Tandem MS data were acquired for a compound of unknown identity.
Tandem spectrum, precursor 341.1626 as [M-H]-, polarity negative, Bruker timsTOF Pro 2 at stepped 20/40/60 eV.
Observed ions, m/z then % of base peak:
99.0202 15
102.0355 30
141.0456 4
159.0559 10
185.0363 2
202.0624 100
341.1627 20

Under [M-H]-, neutral M equals 341.1626 + 1.0073 = 342.1699 Da.
10 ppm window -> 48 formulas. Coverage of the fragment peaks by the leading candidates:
C11H22N10OS 0.0 ppm, 100%
C18H22N4O3 +2.0 ppm, 100%
C12H23N8O2P +5.0 ppm, 99%
C11H19FN10O2 +6.5 ppm, 99%
Result: C18H22N4O3 (+2.0 ppm, RDBE 10). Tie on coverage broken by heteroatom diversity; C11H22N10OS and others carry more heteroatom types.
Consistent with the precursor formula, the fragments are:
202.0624 C10H8N3O2-, loss of C8H13NO
159.0559 C9H7N2O-, loss of C9H14N2O2
141.0456 C9H5N2-, loss of C9H16N2O3
102.0355 C7H4N-, loss of C11H17N3O3
99.0202 C3H3N2O2-, loss of C15H18N2O
Fragment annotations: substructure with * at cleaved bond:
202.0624 *NC(=O)CNC(=O)c1ccc(C#N)cc1
159.0559 *CNC(=O)c1ccc(C#N)cc1
102.0355 *c1ccc(C#N)cc1
99.0202 *NC(=O)CNC(*)=O
Annotated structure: 2-[(4-cyanophenyl)formamido]-N-[3-oxo-3-(piperidin-1-yl)propyl]acetamide (C18H22N4O3), N#Cc1ccc(C(=O)NCC(=O)NCCC(=O)N2CCCCC2)cc1
